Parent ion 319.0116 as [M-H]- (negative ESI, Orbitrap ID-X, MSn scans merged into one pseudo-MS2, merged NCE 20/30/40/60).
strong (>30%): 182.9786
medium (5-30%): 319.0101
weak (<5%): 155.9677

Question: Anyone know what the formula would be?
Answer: C15H10ClFN2OS
Question: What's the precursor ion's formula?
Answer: C15H9ClFN2OS-
Question: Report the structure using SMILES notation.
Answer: O=C(Cc1ccc(F)cc1)Nc1nc2c(Cl)cccc2s1
